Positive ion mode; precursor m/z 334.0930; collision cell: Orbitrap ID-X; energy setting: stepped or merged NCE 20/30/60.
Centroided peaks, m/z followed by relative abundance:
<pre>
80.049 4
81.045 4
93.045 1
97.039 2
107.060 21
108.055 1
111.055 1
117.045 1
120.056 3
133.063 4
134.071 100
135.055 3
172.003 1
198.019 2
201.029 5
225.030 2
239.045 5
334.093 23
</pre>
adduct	[M+H]+
formula	C15H13F2N5S
smiles	CN(c1nc2c(F)cc(F)cc2s1)C1CN(c2cnccn2)C1
